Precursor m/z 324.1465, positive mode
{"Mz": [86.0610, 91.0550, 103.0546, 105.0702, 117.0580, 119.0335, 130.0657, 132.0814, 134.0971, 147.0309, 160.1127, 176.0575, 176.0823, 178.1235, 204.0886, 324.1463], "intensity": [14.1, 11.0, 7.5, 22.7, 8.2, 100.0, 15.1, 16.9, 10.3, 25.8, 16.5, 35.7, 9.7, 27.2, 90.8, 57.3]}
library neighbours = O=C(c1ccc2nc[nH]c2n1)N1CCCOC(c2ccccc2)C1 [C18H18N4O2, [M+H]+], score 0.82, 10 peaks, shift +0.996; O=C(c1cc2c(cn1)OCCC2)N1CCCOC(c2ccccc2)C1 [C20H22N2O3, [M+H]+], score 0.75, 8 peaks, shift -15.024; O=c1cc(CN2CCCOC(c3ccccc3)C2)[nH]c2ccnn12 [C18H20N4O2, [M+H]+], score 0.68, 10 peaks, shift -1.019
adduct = [M+H]+
neutral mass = 323.1382
formula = C17H17N5O2
precursor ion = C17H18N5O2+
fragments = 204.0886 C9H10N5O+, 178.1235 C11H16NO+, 176.0575 C7H6N5O+
smiles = c1(C(=O)N2CCCOC(c3ccccc3)C2)ccc2[nH]nnc2n1
instrument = Bruker timsTOF Pro 2
collision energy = 20/40/60 eV combined
ccs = 171.1
